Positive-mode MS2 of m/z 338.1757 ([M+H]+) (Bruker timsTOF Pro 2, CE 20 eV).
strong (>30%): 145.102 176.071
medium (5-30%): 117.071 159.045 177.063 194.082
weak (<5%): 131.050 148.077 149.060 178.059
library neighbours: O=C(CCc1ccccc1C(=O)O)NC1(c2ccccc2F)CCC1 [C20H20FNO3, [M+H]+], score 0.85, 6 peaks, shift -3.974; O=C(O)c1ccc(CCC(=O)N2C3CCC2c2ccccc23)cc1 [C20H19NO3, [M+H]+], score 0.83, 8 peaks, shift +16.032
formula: C21H23NO3
precursor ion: C21H24NO3+
smiles: Cc1ccccc1C1(NC(=O)CCc2ccccc2C(=O)O)CCC1
